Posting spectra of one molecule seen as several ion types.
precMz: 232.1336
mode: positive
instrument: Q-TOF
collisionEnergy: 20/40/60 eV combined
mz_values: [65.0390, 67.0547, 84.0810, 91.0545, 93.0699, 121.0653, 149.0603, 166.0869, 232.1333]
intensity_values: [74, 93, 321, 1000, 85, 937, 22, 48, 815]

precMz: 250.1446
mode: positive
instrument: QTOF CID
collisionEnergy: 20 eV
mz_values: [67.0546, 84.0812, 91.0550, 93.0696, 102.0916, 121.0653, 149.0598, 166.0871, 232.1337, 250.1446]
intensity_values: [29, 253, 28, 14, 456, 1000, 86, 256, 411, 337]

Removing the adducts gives 249.1369 from 232.1336 as [M+H-H2O]+; 249.1373 from 250.1446 as [M+H]+.
Best-fit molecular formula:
C14H19NO3
Main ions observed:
from the [M+H-H2O]+ precursor, 121.0653 C8H9O+, 93.0699 C7H9+, 91.0545 C7H7+, 84.0810 C5H10N+, 67.0547 C5H7+
SMILES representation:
COc1ccccc1CC(=O)NC1CCC(O)C1
